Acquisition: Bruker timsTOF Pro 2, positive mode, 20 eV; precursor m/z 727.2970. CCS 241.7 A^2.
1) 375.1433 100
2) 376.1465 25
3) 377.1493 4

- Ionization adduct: [2M+Na]+
- What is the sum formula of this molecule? C19H20N4O3
